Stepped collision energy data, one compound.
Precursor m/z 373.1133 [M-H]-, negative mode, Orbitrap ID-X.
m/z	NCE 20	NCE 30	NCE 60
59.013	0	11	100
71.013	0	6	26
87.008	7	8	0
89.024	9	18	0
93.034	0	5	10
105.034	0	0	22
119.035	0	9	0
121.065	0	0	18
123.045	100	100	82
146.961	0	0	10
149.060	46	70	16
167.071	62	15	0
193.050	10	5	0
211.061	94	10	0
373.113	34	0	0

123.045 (C7H7O2-) is most intense at low collision energy but is overtaken by 59.013 (C2H3O2-) at high collision energy.
Q: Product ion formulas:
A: 211.061 C10H11O5-; 167.071 C9H11O3-; 149.060 C9H9O2-; 123.045 C7H7O2-; 121.065 C8H9O-; 105.034 C7H5O-; 93.034 C6H5O-; 89.024 C3H5O3-
Q: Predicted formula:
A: C16H22O10
Q: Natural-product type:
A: Terpenoids / Monoterpenoids / Iridoids monoterpenoids
Q: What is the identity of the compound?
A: Geniposidic acid
Q: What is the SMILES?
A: O(C1OC(CO)C(O)C(O)C1O)C1OC=C(C(=O)O)C2CC=C(CO)C12
